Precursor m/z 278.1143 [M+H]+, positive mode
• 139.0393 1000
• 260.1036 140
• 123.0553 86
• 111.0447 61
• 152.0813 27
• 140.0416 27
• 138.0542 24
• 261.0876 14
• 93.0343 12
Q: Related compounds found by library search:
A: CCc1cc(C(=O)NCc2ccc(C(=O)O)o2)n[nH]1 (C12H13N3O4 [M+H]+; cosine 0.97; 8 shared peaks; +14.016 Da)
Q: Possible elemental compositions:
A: C8H18F3N3O2S (-0.6 ppm), C13H15N3O4 (+2.8 ppm), C11H20NO5P (-3.2 ppm), C11H12FN7O (-6.2 ppm), C8H15F4N3O3 (+7.5 ppm); 22 CHNOPSFCl formulas within 10 ppm
Q: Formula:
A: C13H15N3O4
Q: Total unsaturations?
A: 8
Q: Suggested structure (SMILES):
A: CCc1cc(C(=O)NCc2cc(C)c(C(=O)O)o2)n[nH]1
Q: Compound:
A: 5-{[(5-ethyl-1H-pyrazol-3-yl)formamido]methyl}-3-methylfuran-2-carboxylic acid
Q: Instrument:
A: Bruker timsTOF Pro 2
Q: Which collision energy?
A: 20 eV
Q: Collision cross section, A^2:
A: 162.6
